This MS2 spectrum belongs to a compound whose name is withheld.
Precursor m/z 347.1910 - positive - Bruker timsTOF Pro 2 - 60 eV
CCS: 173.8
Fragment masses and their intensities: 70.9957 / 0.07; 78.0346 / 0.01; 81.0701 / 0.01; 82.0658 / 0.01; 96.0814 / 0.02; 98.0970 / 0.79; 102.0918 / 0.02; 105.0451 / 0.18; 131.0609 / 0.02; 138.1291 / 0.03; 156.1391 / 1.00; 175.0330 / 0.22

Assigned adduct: [M+H]+. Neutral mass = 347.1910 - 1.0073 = 346.1837 Da.
Taking C18H26N4OS from the 38 candidates at 10 ppm (+2.9 ppm error, RDBE 8).
With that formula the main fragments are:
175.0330 C9H7N2S+, loss of C9H20N2O
156.1391 C9H18NO+, loss of C9H9N3S
138.1291 C9H16N+, loss of C9H11N3OS
98.0970 C6H12N+, loss of C12H15N3OS
The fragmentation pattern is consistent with CC(O)CN1CCC(CNCc2csc(-c3ccccn3)n2)CC1, formula C18H26N4OS.
